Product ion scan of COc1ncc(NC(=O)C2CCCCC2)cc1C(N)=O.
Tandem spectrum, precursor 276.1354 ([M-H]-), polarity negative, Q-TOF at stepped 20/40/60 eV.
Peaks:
107.025,5; 135.020,41; 151.039,9; 160.016,4; 178.026,100; 261.113,33; 276.136,76
Collision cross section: 172.4
